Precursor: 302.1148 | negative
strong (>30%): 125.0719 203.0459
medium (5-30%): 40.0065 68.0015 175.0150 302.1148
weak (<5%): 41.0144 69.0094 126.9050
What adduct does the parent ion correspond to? [M-H]-
Formula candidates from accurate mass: C15H17N3O4 (+0.6 ppm), C9H23Cl2N5O2 (-2.7 ppm), C10H18ClN7O2 (+3.4 ppm), C16H13N7 (-3.8 ppm); 19 CHNOPSFCl formulas within 5 ppm
Identify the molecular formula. C15H17N3O4
Which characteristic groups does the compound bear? amide; benzene ring
Predicted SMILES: o1c(NC(=O)C(C)(C)C)nnc1-c1ccc2c(c1)OCCO2
Instrument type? Orbitrap ID-X, MSn scans merged into one pseudo-MS2
Collision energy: NCE 20/40/45/60 merged
